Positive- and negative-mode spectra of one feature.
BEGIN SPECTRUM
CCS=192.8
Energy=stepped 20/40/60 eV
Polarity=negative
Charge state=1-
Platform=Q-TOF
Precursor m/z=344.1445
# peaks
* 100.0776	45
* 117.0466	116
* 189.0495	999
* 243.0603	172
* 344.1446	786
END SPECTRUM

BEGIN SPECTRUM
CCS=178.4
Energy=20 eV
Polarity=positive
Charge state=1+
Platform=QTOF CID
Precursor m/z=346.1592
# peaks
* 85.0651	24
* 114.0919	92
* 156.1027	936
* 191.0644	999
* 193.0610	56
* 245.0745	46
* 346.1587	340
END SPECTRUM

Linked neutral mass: 345.1518 from 344.1445 as [M-H]-; 345.1519 from 346.1592 as [M+H]+
{"formula": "C18H23N3O2S", "fragments": "from the [M+H]+ precursor, 245.0745 C13H13N2OS+, 191.0644 C10H11N2S+, 156.1027 C8H14NO2+, 114.0919 C6H12NO+", "smiles": "Cc1csc(-c2cccc(NC(=O)CCNC(=O)C(C)(C)C)c2)n1"}
